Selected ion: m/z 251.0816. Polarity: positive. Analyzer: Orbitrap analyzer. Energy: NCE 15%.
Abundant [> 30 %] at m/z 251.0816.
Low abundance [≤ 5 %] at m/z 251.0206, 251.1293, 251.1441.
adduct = [M+H]+
formula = C15H10N2O2
